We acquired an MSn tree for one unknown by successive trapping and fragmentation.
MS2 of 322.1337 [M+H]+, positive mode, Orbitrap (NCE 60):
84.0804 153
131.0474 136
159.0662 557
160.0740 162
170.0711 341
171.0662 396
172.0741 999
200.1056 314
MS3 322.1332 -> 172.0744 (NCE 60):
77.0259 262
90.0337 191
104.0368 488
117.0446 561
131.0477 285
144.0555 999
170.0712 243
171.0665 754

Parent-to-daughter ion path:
C14H20N5O2S+ -(C5H12NO2S)-> C9H8N4+
Formula: C14H19N5O2S
Smiles: CN(C1CCCN(c2ncnc3cnccc23)C1)S(C)(=O)=O
